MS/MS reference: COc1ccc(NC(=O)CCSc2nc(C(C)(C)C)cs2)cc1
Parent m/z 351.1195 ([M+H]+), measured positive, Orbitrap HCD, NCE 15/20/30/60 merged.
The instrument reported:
55.018 8 C3H3O+
122.060 24 C7H8NO+
124.075 8 C7H10NO+
136.075 14 C8H10NO+
150.091 3 C9H12NO+
159.017 4 C6H9NS2+
160.075 5 C10H10NO+
174.041 100 C7H12NS2+
178.086 40 C10H12NO2+
351.119 26 C17H23N2O2S2+
